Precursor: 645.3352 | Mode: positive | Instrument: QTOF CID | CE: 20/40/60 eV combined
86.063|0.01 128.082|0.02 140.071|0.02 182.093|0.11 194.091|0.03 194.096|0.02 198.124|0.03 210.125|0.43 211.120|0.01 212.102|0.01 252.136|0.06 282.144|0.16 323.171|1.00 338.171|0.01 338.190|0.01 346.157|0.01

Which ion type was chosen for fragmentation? [2M+H]+
Anyone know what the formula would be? C15H22N4O4
Top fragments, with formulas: 323.171 C15H23N4O4+, 210.125 C10H16N3O2+, 182.093 C8H12N3O2+
SMILES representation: CC(=O)N1CC(C(=O)N2CCOC(c3noc(C(C)C)n3)C2)C1
What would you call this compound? 1-(3-{2-[5-(propan-2-yl)-1,2,4-oxadiazol-3-yl]morpholine-4-carbonyl}azetidin-1-yl)ethan-1-one
